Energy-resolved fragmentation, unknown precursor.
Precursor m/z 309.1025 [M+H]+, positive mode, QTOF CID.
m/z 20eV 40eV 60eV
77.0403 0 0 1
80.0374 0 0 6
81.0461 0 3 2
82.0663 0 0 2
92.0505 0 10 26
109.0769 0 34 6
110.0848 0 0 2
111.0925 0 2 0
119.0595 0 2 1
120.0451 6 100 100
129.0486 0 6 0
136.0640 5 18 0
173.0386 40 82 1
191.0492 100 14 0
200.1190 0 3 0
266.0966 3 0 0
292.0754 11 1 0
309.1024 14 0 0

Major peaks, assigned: 292.0754 C13H14N3O3S+, 173.0386 C6H9N2O2S+, 136.0640 C7H8N2O+, 120.0451 C7H6NO+, 109.0769 C6H9N2+, 92.0505 C6H6N+. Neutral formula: C13H16N4O3S. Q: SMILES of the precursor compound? CCn1cc(S(=O)(=O)Nc2ccc(C(N)=O)cc2)nc1C. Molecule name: 4-(1-ethyl-2-methyl-1H-imidazole-4-sulfonamido)benzamide.
